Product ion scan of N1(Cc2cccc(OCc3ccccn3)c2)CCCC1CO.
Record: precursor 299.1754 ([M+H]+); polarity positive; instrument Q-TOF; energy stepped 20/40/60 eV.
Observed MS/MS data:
Intense, >30%: m/z 170.0970,198.0918,299.1758
Moderate, 5-30%: m/z 91.0547,92.0497,154.0655,155.0722,168.0815,180.0815,183.0683,196.0761
Faint, <5%: m/z 78.0341,100.0756,130.0653,167.0729
